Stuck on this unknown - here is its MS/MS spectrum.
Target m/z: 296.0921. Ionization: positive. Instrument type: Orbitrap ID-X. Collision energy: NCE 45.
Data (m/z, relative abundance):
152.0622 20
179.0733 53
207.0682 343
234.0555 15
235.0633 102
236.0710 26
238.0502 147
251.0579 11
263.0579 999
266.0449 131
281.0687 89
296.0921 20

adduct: [M+H]+
neutral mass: 295.0845
precursor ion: C17H14NO4+
fragments: 266.0449 C15H8NO4+, 263.0579 C16H9NO3+, 238.0502 C14H8NO3+, 235.0633 C15H9NO2+, 207.0682 C14H9NO+
formula: C17H13NO4
rdbe: 12
class: Alkaloids and derivatives > Aristolactams
np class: Alkaloids > Tyrosine alkaloids
groups: lactam, phenol, methoxy, benzene ring
smiles: COc1c(OC)c(O)c2c3c(cc4ccccc42)NC(=O)c13
name: Piperolactam D
reported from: Piper kadsura, Piper caninum, Piper bantamense and 2 more
